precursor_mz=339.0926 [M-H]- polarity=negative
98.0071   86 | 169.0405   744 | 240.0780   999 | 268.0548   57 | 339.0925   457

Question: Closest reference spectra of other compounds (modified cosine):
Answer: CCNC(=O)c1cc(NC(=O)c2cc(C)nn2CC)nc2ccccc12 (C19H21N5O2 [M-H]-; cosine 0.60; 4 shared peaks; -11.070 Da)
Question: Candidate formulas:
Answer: C11H21ClF4N2OS (-0.1 ppm), C17H16N4O2S (+1.4 ppm), C14H20ClF3N2S (+3.2 ppm), C14H17ClF4N2O (+9.8 ppm); 90 CHNOPSFCl formulas within 10 ppm
Question: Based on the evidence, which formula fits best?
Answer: C17H16N4O2S
Question: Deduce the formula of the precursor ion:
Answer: C17H15N4O2S-
Question: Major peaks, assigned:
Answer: 268.0548 C14H10N3OS-, 240.0780 C13H10N3O2-, 169.0405 C10H5N2O-, 98.0071 C4H4NS-
Question: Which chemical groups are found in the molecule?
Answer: amide, benzene ring, pyridine, thiazole
Question: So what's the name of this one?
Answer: N-ethyl-2-(2-methyl-1,3-thiazole-5-amido)quinoline-4-carboxamide
Question: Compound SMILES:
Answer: O=C(NCC)c1cc(NC(=O)c2cnc(C)s2)nc2ccccc12
Question: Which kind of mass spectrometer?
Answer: Bruker timsTOF Pro 2
Question: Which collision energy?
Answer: 20/40/60 eV combined
Question: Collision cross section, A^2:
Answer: 187.1
